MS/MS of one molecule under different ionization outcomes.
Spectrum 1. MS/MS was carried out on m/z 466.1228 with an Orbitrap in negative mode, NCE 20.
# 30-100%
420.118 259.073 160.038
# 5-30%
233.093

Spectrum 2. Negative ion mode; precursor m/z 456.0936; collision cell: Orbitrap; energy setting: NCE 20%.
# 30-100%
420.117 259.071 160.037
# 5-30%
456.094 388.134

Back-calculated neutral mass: 421.1246 from 466.1228 as [M+HCOO]-; 421.1242 from 456.0936 as [M+Cl]-.
1. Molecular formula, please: C20H18F3N3O4
2. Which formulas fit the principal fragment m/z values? from the [M+Cl]- precursor, 420.117 C20H17F3N3O4-
3. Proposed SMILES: O=C(NCC1CC(=O)N(c2ccc3c(c2)OCO3)C1)Nc1cccc(C(F)(F)F)c1
